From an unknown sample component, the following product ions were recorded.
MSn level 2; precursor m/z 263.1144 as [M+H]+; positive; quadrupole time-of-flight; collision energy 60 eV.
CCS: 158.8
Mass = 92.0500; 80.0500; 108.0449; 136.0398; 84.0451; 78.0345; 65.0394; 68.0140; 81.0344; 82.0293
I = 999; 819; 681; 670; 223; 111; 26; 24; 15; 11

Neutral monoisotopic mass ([M+H]+): 263.1144 - 1.0073 = 262.1071 Da
16 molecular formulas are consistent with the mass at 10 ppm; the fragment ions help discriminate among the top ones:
C12H14N4O3 +2.0 ppm, 100%
C9H15FN4O4 -2.3 ppm, 81%
C10H19N2O4P -4.3 ppm, 81%
C7H15ClN8O +5.3 ppm, 100%
Result: C12H14N4O3 (+2.0 ppm, RDBE 8). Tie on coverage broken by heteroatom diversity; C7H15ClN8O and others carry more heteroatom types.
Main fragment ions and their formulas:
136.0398 C7H6NO2+, loss of C5H9N3O
108.0449 C6H6NO+, loss of C6H9N3O2
92.0500 C6H6N+, loss of C6H9N3O3
80.0500 C5H6N+, loss of C7H9N3O3
78.0345 C5H4N+, loss of C7H11N3O3
Substructures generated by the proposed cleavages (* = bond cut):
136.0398 *C(=O)c1cncc(C)c1O
108.0449 *c1cncc(C)c1O
92.0500 *c1cncc(C)c1*
Note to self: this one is Cc1nc(CN(C)C(=O)c2cncc(C)c2O)no1, C12H14N4O3.
